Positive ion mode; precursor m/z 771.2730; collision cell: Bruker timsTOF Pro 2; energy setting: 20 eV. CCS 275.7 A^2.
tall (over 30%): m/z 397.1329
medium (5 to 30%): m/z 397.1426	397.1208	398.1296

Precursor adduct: [2M+Na]+. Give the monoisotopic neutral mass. 374.1413. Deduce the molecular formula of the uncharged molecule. C18H22N4O3S.
